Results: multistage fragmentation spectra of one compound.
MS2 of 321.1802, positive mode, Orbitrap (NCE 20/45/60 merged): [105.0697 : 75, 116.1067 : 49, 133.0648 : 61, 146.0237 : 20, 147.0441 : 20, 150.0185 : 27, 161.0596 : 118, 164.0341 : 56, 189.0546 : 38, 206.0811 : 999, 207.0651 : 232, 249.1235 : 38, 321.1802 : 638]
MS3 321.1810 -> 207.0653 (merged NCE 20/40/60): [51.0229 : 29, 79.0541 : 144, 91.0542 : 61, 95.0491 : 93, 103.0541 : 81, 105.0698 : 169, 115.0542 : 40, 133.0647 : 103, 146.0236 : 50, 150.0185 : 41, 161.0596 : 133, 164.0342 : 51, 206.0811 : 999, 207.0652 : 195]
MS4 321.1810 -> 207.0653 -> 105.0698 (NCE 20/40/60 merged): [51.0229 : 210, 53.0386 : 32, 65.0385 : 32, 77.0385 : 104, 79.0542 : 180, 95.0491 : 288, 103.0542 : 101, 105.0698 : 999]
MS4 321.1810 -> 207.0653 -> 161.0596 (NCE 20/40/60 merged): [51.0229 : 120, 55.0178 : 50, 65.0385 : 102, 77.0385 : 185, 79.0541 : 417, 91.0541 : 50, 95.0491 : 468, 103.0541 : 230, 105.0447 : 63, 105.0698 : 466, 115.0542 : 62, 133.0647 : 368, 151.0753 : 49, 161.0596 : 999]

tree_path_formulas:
C17H25N2O4+ -(C6H14N2)-> C11H11O4+ -(C3H2O4)-> C8H9+
C17H25N2O4+ -(C6H14N2)-> C11H11O4+ -(CH2O2)-> C10H9O2+
Determine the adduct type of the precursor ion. [M+H]+. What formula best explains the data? C17H24N2O4. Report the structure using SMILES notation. CC1CCOCCN1C(=O)c1coc2c1C(=O)NCC(C)(C)C2.
